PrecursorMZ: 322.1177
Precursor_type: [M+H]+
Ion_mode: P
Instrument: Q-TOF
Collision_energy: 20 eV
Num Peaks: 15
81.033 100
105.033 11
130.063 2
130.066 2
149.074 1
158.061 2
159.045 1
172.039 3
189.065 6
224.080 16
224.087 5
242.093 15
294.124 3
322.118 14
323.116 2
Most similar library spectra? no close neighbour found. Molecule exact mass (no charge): 321.1113. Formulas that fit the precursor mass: C18H15N3O3 (-2.9 ppm), C11H20N3O6P (+4.5 ppm), C11H21ClN5O2P (-5.3 ppm), C15H25Cl2NS (+6.1 ppm); 52 CHNOPSFCl formulas within 10 ppm. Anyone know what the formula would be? C18H15N3O3. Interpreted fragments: 242.093 C13H12N3O2+, 224.080 C13H10N3O+, 81.033 C5H5O+. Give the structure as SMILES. N#CCCN(Cc1ccco1)C(=O)c1cc(-c2ccccc2)on1. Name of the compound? N-(2-cyanoethyl)-N-[(furan-2-yl)methyl]-5-phenyl-1,2-oxazole-3-carboxamide.
